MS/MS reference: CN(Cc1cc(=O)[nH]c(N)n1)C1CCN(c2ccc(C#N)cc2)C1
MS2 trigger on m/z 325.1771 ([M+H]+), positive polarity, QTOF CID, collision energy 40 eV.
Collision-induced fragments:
strong (>30%): 129.0454 [C8H5N2+] 171.0924 [C11H11N2+]
medium (5-30%): 96.0453 102.0347 [C7H4N+] 131.0609 [C8H7N2+] 139.0621 [C5H7N4O+] 143.0608 [C9H7N2+] 154.0855 [C6H10N4O+] 169.0765 [C11H9N2+] 173.0953
weak (<5%): 112.0514 [C4H6N3O+] 153.0775 [C6H9N4O+] 155.0610 [C10H7N2+] 156.0684 [C10H8N2+] 158.0723 [C9H8N3+]
